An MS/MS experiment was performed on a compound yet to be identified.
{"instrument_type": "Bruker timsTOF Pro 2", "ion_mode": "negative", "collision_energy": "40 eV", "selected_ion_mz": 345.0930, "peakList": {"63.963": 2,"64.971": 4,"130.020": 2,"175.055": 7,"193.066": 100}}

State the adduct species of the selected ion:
[M-H]-
Enter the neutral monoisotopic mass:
346.0999
Write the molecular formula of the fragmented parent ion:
C14H18FN2O5S-
Major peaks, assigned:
193.066 C6H13N2O3S-; 175.055 C6H11N2O2S-; 64.971 HO2S-
m/z 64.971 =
HO2S-
Product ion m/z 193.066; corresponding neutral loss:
C8H5FO2
What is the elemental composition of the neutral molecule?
C14H19FN2O5S
RDB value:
6
Present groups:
carboxylic acid, tertiary amine, sulfonamide, benzene ring, morpholine, aryl fluoride
Suggested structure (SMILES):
Cc1c(F)cc(C(=O)O)cc1S(=O)(=O)NCC1CN(C)CCO1
